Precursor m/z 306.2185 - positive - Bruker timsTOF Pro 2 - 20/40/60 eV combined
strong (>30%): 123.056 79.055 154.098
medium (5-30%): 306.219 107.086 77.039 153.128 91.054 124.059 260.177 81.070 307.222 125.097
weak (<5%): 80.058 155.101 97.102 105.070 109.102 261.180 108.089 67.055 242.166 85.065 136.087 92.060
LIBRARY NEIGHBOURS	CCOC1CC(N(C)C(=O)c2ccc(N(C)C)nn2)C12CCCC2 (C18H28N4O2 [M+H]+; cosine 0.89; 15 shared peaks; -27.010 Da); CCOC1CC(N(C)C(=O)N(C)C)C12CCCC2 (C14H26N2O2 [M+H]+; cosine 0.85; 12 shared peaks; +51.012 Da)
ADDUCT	[M+H]+
CANDIDATE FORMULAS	C14H28FN3O3 (-0.8 ppm), C15H32NO3P (-2.5 ppm), C17H27N3O2 (+2.9 ppm), C16H32ClNO2 (-3.1 ppm), C14H31N3O2S (-8.1 ppm); 9 CHNOPSFCl formulas within 10 ppm
FORMULA	C17H27N3O2
SMILES	CCOC1CC(N(C)C(=O)c2cc(C)n(C)n2)C12CCCC2
